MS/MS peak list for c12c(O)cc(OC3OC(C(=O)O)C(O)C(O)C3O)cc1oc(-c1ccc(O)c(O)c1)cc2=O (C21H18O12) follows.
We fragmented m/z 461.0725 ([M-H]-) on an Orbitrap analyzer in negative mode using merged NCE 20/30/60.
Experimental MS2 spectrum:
strong (>30%): 285.0389
medium (5-30%): 461.0700 133.0297 [C8H5O2-] 151.0039 [C7H3O4-] 113.0242 [C5H5O3-]
weak (<5%): 175.0401 [C10H7O3-] 59.0137 [C2H3O2-] 199.0399 149.0246 [C8H5O3-] 71.0137 [C3H3O2-] 85.0293 [C4H5O2-] 107.0140 [C6H3O2-] 217.0503
